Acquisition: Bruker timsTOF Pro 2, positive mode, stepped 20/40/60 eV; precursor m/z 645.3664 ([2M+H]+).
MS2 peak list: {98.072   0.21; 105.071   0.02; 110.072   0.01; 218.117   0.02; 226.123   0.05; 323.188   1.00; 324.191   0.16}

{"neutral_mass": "322.1794", "formula": "C19H22N4O", "groups": "aniline nitrogen; benzene ring", "smiles": "Cc1cccc(COc2cccc(NCc3nnc(C)n3C)c2)c1"}
